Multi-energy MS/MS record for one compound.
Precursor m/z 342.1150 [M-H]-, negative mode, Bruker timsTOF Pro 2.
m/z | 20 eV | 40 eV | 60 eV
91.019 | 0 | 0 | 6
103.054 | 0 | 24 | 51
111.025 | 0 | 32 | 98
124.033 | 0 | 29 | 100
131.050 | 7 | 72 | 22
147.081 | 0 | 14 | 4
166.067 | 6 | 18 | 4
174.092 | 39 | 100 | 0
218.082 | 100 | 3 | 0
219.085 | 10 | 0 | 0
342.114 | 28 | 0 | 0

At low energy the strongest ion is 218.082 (C12H12NO3-), but at high energy 124.033 (C7H5FO-) outgrows it.
formula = C19H18FNO4
smiles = O=C(O)c1ccccc1CCC(=O)N1CCOc2cccc(F)c2C1
